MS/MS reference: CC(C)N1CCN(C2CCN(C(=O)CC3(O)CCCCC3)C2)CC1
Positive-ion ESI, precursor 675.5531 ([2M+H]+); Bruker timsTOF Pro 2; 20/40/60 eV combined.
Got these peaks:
224.175 86
302.188 999
320.274 108
338.280 309
675.554 121
Ion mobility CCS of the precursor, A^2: 256.2
